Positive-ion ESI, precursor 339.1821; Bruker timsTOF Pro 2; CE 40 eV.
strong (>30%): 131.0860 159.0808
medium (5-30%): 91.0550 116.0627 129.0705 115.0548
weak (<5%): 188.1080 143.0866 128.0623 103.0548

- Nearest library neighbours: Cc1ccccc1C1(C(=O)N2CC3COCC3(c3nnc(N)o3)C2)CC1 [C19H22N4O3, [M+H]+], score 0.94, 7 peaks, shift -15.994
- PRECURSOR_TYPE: [M+H]+
- Write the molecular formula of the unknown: C19H22N4O2
- What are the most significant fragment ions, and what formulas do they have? 159.0808 C11H11O+; 131.0860 C10H11+; 129.0705 C10H9+; 116.0627 C9H8+; 91.0550 C7H7+
- What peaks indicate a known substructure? 91.0550 = benzyl/tropylium
- Rings/DBs: 11
- Give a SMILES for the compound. Cc1ccc(C2CC2)c(C(=O)N2CCC(c3cc(O)nc(N)n3)C2)c1
